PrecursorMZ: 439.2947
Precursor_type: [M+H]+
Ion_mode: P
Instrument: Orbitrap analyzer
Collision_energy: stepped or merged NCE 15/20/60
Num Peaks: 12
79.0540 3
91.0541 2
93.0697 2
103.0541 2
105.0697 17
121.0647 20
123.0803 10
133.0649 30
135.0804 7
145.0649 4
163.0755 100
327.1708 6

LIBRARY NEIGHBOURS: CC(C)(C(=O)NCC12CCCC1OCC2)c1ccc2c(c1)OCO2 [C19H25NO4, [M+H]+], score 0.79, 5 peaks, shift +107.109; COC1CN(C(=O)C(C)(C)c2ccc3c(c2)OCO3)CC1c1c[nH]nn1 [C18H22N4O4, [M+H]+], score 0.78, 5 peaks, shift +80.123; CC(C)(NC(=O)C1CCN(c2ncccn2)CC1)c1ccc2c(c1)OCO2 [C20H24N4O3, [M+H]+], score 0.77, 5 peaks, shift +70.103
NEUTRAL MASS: 438.2882
FORMULA: C27H38N2O3
FRAGMENTS: 163.0755 C10H11O2+, 133.0649 C9H9O+, 121.0647 C8H9O+
DIAGNOSTIC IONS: 91.0541 = benzyl/tropylium
CLASS: Benzenoids > Benzene and substituted derivatives > Benzoic acids and derivatives
GROUPS: amide; methoxy; benzene ring
NAME: Veledimex
SMILES: CCCC(N(NC(=O)c1cccc(OC)c1CC)C(=O)c1cc(C)cc(C)c1)C(C)(C)C
